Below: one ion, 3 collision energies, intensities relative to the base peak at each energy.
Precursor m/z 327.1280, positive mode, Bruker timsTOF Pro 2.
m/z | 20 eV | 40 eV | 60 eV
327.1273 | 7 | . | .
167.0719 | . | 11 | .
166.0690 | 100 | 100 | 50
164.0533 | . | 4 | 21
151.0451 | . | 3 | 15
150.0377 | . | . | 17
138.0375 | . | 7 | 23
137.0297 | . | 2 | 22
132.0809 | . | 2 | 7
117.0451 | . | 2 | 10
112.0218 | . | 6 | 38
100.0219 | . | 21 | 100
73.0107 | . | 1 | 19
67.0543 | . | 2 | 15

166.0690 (C9H12NS+) rules the low-energy spectrum, and 100.0219 (C4H6NS+) rules the high-energy one.
Adduct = [M+H]+
Formula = C17H18N4OS
Smiles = Cc1csc(C2(NC(=O)c3ccc(C#N)c(C)n3)CCCC2)n1
